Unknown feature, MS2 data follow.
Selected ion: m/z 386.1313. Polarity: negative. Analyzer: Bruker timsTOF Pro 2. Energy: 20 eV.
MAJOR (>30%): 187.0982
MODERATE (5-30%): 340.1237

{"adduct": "[M+HCOO]-", "neutral_mass": "341.1310", "precursor_ion": "C18H20N5O3S-", "fragments": "340.1237 C17H18N5OS-, 187.0982 C10H11N4-", "neutral_losses": "CH2O2 (formic acid from the adduct) to 340.1237", "formula": "C17H19N5OS", "rdbe": "11", "groups": "nitrile; urea; pyridine; piperazine; thiophene", "smiles": "c1(C)ccsc1CNC(=O)N1CCN(c2cc(C#N)ccn2)CC1"}
